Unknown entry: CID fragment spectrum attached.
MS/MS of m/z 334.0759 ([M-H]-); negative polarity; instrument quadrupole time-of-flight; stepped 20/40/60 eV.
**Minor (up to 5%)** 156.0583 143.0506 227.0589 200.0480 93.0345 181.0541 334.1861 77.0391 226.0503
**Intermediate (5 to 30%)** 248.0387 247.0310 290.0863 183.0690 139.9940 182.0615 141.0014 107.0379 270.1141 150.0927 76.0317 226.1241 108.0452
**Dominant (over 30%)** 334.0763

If [M-H]- is correct, the neutral compound is 334.0759 + 1.0073 = 335.0832 Da.
Even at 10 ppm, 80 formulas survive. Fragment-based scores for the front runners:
C16H17NO5S +1.3 ppm, 89%
C14H19F2NO2S2 +1.9 ppm, 78%
C18H14N3O2P +2.4 ppm, 60%
C11H18ClN5O3S +3.8 ppm, 63%
C16H17NO5S was retained as the molecular formula: +1.3 ppm, RDBE 9, best fragment agreement.
Explained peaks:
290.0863 C15H16NO3S-, loss of carbon dioxide (CO2)
248.0387 C12H10NO3S-, loss of C4H6O2
247.0310 C12H9NO3S-, loss of C4H7O2
150.0927 C9H12NO-, loss of C7H4O4S
141.0014 C6H5O2S-, loss of C10H11NO3
139.9940 C6H4O2S-, loss of C10H12NO3
107.0379 C6H5NO-, loss of C10H11O4S
Rough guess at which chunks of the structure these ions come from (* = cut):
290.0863 *c1ccc(S(=O)(=O)Nc2cccc(OCCC)c2)cc1
248.0387 *Oc1cccc(NS(=O)(=O)c2ccc(*)cc2)c1
247.0310 *Oc1cccc(NS(=O)(=O)c2ccc(*)cc2)c1
150.0927 *Nc1cccc(OCCC)c1
Final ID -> CCCOc1cccc(NS(=O)(=O)c2ccc(C(=O)O)cc2)c1 | C16H17NO5S
